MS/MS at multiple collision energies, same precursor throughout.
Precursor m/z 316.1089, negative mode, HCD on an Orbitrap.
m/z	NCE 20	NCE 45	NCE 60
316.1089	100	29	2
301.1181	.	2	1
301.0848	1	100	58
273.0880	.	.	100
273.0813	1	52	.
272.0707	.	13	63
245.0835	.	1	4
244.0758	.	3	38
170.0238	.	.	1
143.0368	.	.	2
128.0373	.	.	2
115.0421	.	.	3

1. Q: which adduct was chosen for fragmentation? [M-H]-
2. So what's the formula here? C19H15N3O2
3. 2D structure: COc1cccc(-c2cc3nc(-c4ccccc4)cc(=O)n3[nH]2)c1
